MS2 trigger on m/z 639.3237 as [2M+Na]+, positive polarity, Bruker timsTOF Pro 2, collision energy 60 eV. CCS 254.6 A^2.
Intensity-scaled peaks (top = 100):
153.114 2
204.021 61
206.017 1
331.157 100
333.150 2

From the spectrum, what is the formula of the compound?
C15H24N4OS
SMILES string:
CC(C)C1CCCCN1C(=O)NCc1nnc(C2CC2)s1
